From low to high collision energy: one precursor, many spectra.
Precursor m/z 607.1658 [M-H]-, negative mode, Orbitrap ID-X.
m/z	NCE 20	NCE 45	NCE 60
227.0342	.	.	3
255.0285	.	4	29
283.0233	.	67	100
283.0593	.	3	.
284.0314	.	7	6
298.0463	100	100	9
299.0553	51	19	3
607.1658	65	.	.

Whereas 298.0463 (C16H10O6-) is the most intense fragment under gentle conditions, 283.0233 (C15H7O6-) prevails under harsh ones.
FRAGMENTS	299.0553 C16H11O6-; 298.0463 C16H10O6-; 283.0233 C15H7O6-
FORMULA	C28H32O15
SMILES	COc1ccc(-c2oc3cc(OC4OC(C)C(O)C(O)C4O)cc(O)c3c(=O)c2OC2OC(CO)C(O)C(O)C2O)cc1
REPORTED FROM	Asplenium bulbiferum
